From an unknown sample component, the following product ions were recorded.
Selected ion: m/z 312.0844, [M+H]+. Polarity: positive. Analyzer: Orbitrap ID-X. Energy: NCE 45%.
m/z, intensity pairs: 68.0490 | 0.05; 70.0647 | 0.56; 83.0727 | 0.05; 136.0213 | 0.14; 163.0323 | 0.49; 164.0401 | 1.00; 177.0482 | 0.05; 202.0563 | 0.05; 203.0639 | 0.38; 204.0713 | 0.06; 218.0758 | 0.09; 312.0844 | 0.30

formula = C13H17N3O2S2
smiles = C1C(N(C)S(C)(=O)=O)CCN1c1nc2ccccc2s1
